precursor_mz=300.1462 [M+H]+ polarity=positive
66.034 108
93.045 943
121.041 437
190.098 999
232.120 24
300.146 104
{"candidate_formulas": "C15H17N5O2 (+2.3 ppm), C13H22N3O3P (-3.2 ppm), C9H19F2N5O4 (-5.3 ppm), C12H23F2NO3S (+7.5 ppm), C8H22FN7S2 (+9.1 ppm); 26 CHNOPSFCl formulas within 10 ppm", "formula": "C15H17N5O2", "fragments": "190.098 C10H12N3O+, 121.041 C6H5N2O+, 93.045 C5H5N2+, 66.034 C4H4N+", "groups": "amide, pyrrolidine", "smiles": "Cc1cnc(C(=O)N2CCCC2c2noc(C3CC3)n2)cn1", "instrument": "Bruker timsTOF Pro 2", "collision_energy": "stepped 20/40/60 eV", "ccs": "168.7"}
